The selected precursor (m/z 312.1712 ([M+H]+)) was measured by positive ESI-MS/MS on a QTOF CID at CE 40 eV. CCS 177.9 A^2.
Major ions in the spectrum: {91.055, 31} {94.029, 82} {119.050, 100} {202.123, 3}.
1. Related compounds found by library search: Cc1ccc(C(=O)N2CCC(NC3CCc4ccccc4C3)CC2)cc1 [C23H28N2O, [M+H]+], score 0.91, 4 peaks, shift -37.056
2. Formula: C18H21N3O2
3. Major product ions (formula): 119.050 C8H7O+; 94.029 C5H4NO+; 91.055 C7H7+
4. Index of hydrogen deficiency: 10
5. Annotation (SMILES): Cc1ccc(C(=O)N2CCC(NC(=O)c3cc[nH]c3)CC2)cc1
